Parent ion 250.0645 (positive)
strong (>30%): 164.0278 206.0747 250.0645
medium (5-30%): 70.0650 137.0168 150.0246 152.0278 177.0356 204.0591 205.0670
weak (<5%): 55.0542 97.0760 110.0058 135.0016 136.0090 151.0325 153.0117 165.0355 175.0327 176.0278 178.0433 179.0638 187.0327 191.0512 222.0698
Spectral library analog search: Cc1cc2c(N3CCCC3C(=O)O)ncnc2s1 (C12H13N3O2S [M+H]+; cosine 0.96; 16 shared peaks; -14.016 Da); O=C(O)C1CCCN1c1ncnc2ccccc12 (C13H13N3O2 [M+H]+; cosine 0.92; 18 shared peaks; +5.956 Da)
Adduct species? [M+H]+
Formula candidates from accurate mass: C11H11N3O2S (+0.1 ppm), C9H5F2N7 (-0.9 ppm), C6H14F2NO5P (-2.2 ppm), C6H12ClN7S (+3.5 ppm), C8H9F2N3O4 (+4.5 ppm); 14 CHNOPSFCl formulas within 5 ppm
Formula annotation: C11H11N3O2S
Which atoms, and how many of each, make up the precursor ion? C11H12N3O2S+
Name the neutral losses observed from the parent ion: CO2 (carbon dioxide) to 206.0747, CH2O2 (formic acid (or H2O + CO)) to 204.0591
functional_groups: carboxylic acid, pyrrolidine, thiophene, pyrimidine
Canonical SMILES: c12ccsc1ncnc2N1CCCC1C(=O)O
MS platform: Orbitrap ID-X
CE: NCE 45%
